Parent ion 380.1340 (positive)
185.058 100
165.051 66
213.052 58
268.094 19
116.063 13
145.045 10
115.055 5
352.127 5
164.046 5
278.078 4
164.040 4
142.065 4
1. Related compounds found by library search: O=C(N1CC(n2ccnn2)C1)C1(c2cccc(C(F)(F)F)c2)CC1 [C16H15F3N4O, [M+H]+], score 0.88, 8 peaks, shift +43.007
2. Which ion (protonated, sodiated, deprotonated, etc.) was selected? [M+H]+
3. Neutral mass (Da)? 379.1256
4. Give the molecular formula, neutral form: C17H16F3N5O2
5. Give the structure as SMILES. NC(=O)c1cn(C2CN(C(=O)C3(c4cccc(C(F)(F)F)c4)CC3)C2)nn1
6. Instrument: Bruker timsTOF Pro 2
7. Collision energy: stepped 20/40/60 eV
8. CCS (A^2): 182.7
